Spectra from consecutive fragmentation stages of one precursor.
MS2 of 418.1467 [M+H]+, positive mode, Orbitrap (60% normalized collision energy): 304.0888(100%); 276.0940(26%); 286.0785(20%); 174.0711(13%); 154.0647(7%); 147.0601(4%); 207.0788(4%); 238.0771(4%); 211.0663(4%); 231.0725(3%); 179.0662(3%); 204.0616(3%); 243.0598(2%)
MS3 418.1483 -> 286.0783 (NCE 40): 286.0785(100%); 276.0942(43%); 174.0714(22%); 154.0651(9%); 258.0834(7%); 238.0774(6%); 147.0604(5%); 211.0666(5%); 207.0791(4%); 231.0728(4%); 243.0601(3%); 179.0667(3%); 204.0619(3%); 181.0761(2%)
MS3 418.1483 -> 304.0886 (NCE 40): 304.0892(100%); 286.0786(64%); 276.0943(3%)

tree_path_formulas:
C23H18F2N5O+ -(C8H8N2)-> C15H10F2N3O+
Formula	C23H17F2N5O
Smiles	Cc1ccc(-c2cc(C(F)F)n3ncc(C(=O)n4c(C)nc5ccccc54)c3n2)cc1
